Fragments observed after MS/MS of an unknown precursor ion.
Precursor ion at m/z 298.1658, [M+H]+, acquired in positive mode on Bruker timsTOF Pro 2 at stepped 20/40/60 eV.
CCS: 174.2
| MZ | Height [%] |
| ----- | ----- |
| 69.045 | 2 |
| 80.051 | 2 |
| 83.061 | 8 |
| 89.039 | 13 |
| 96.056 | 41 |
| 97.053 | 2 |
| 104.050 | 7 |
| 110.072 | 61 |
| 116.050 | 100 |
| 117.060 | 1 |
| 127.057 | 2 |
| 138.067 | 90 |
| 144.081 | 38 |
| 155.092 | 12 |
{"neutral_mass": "297.1590", "precursor_ion": "C16H20N5O+", "fragments": "155.092 C6H11N4O+, 144.081 C10H10N+, 138.067 C6H8N3O+, 110.072 C5H8N3+, 104.050 C7H6N+, 96.056 C4H6N3+", "formula": "C16H19N5O", "rdbe": "10", "groups": "amide, nitrile, benzene ring", "smiles": "Cn1ncc(CCC(=O)NC(C)(C)c2cccc(C#N)c2)n1"}
